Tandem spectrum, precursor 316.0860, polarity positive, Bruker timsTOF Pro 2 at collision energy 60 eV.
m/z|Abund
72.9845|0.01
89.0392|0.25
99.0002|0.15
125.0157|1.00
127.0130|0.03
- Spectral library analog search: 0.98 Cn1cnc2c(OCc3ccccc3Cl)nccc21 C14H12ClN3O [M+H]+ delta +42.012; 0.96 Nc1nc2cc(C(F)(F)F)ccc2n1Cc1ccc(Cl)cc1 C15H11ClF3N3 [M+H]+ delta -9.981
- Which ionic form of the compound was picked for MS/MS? [M+H]+
- Mass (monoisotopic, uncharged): 315.0775
- Formula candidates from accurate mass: C15H19Cl2NO2 (-1.8 ppm), C9H13F4N5OS (+3.3 ppm), C16H14ClN3O2 (+4.0 ppm), C11H11F6N3O (-6.1 ppm); 52 CHNOPSFCl formulas within 10 ppm
- Formula: C16H14ClN3O2
- Note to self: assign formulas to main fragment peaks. 125.0157 C7H6Cl+; 89.0392 C7H5+
- Which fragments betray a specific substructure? 125.0157 = chlorobenzyl
- Compound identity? 1-[(2-chlorophenyl)methyl]-3,6-dimethyl-1H-pyrazolo[3,4-b]pyridine-4-carboxylic acid
- Putative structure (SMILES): Cc1cc(C(=O)O)c2c(C)nn(Cc3ccccc3Cl)c2n1
